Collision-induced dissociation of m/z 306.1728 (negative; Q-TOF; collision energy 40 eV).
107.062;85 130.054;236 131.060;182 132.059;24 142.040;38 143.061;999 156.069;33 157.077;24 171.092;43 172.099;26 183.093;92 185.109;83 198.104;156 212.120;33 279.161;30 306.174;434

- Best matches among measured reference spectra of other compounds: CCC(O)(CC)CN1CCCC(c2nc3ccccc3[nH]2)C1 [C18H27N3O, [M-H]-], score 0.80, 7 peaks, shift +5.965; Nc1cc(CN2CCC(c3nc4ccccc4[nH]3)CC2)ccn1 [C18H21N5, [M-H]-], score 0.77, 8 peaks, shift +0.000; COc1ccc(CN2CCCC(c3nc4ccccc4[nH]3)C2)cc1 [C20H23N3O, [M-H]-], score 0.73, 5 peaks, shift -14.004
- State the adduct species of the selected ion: [M-H]-
- Mass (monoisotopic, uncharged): 307.1797
- Best-fit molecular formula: C18H21N5
- Inferred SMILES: N1(Cc2ccnc(N)c2)CCCCC1c1nc2ccccc2[nH]1
